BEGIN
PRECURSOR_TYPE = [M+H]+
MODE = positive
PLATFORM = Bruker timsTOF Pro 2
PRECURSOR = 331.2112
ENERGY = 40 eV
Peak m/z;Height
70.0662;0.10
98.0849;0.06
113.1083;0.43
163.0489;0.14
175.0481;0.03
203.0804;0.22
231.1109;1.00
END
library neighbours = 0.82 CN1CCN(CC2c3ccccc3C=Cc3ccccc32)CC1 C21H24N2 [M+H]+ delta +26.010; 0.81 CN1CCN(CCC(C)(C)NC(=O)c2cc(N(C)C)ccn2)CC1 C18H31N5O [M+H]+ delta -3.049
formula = C16H25F3N4
groups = tertiary amine, pyridine, piperazine, trifluoromethyl
smiles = CN1CCN(CCC(C)(C)Nc2ccc(C(F)(F)F)cn2)CC1
